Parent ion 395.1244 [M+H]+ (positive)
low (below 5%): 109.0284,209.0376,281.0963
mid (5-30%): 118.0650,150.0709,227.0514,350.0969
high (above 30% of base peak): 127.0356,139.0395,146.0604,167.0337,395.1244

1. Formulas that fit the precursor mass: C19H20F2N2O3S (+2.2 ppm), C13H21F2N6O2PS (+4.8 ppm), C18H23Cl2F3N2 (-4.9 ppm); 182 CHNOPSFCl formulas within 10 ppm
2. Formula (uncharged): C19H20F2N2O3S
3. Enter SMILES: CC(C)C(NS(=O)(=O)c1ccc2c(c1)C(=O)NCC2)c1ccc(F)cc1F
4. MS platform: Bruker timsTOF Pro 2
5. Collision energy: stepped 20/40/60 eV
6. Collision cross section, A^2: 191.9
